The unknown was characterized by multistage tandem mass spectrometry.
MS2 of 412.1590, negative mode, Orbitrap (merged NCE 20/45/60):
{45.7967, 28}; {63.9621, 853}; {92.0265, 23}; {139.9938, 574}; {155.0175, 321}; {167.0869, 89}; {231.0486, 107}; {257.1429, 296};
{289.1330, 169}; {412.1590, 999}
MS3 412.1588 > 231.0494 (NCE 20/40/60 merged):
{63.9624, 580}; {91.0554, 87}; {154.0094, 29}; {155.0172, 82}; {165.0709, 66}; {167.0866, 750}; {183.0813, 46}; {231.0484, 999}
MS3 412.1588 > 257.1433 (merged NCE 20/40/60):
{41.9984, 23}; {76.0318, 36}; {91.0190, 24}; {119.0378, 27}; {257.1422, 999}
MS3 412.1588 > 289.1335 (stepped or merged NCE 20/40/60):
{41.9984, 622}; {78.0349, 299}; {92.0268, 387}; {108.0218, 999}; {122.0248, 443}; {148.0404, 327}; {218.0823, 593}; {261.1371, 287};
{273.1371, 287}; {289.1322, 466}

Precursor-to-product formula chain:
C23H26NO4S- -(C10H15NO2)-> C13H11O2S-
C23H26NO4S- -(C7H7O2S)-> C16H19NO2-
Selected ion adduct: [M-H]-. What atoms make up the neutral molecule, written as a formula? C23H27NO4S. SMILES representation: CC1(CNC(=O)c2cccc(S(=O)(=O)Cc3ccccc3)c2)CCOC1C1CC1.
